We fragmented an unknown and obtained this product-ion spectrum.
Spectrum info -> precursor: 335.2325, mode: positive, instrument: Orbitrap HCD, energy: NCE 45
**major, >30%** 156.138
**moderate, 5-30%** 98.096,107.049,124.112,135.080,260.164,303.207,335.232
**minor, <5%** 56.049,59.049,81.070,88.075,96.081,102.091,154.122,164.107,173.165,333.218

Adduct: [M+H]+
Anyone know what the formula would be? C19H30N2O3
Present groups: amide, methoxy, tertiary amine, benzene ring, piperidine
Structure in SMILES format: CCOc1ccc(CC(=O)NCC2CCN(CCOC)CC2)cc1
